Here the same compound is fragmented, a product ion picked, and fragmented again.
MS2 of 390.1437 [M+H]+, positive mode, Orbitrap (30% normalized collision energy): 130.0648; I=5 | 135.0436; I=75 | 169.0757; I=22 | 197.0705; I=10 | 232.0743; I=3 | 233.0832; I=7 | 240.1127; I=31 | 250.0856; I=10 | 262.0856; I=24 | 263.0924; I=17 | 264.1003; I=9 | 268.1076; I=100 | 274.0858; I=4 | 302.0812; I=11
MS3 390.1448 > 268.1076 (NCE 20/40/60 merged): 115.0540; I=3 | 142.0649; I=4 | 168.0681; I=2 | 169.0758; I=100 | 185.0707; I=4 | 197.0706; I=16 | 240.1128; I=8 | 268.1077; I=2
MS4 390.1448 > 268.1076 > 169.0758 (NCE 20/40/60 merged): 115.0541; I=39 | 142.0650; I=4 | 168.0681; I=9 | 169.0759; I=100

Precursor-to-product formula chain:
C22H20N3O4+ -(C7H6O2)-> C15H14N3O2+ -(C4H5NO2)-> C11H9N2+
{"formula": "C22H19N3O4", "smiles": "CN1CC(=O)N2C(Cc3c([nH]c4ccccc34)C2c2ccc3c(c2)OCO3)C1=O", "name": "Tadalafil"}
